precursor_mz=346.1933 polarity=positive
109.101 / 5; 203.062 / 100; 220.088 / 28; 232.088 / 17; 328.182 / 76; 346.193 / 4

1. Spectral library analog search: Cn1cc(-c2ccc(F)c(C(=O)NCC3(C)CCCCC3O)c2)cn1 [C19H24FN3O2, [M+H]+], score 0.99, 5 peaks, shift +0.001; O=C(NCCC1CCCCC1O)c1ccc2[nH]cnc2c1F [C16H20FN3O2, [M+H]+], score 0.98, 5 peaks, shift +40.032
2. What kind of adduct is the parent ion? [M+H]+
3. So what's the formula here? C19H24FN3O2
4. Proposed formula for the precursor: C19H25FN3O2+
5. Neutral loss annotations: H2O (water) to 328.182
6. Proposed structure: Cn1cc(-c2ccc(F)c(C(=O)NCCC3CCCCC3O)c2)cn1
7. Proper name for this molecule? rac-2-fluoro-N-{2-[(1R,2R)-2-hydroxycyclohexyl]ethyl}-5-(1-methyl-1H-pyrazol-4-yl)benzamide
8. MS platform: Bruker timsTOF Pro 2
9. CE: 20 eV
10. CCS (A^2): 188.4
